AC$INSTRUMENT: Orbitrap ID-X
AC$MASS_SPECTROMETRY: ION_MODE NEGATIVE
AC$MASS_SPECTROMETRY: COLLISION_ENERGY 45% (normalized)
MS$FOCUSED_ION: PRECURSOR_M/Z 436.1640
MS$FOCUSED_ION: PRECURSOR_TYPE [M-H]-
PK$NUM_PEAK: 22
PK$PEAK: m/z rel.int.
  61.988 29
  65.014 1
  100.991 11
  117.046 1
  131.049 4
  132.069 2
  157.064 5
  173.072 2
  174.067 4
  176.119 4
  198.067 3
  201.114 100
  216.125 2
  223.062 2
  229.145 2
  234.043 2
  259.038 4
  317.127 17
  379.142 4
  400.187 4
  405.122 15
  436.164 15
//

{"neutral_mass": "437.1731", "precursor_ion": "C22H23ClN7O-", "fragments": "405.122 C21H18ClN6O-; 400.187 C22H22N7O-; 379.142 C20H20ClN6-; 201.114 C11H13N4-; 176.119 C10H14N3-", "neutral_losses": "CH5N (methylamine) to 405.122, ClH (hydrogen chloride) to 400.187", "formula": "C22H24ClN7O", "rdbe": "14", "groups": "amide, secondary amine, aniline nitrogen, benzene ring, piperazine, pyrimidine, aryl chloride", "smiles": "CNC(=O)c1ccccc1Nc1nc(Nc2ccc(N3CCNCC3)cc2)ncc1Cl"}
